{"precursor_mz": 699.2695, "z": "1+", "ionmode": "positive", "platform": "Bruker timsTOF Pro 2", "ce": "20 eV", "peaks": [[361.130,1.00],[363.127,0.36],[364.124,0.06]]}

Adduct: [2M+Na]+
Neutral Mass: 338.1397
Formula: C17H23ClN2O3
Rdbe: 7
